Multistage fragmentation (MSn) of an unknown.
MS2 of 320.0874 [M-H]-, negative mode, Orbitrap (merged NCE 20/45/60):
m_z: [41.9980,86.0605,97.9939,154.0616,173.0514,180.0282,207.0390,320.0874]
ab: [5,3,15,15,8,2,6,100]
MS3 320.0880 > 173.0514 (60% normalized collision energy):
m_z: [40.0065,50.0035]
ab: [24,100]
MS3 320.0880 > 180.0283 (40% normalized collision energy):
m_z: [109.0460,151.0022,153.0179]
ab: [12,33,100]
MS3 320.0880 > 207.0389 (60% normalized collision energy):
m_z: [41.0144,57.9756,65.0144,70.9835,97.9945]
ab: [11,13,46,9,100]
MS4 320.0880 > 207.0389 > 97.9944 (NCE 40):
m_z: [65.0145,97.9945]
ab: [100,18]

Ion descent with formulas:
C15H15FN3O2S- -(C5H7NO2)-> C10H8FN2S- -(C7H6F)-> C3H2N2S-
Top-ranked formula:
C15H16FN3O2S
Output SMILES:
O=C(Nc1ncc(Cc2cccc(F)c2)s1)N1CCOCC1
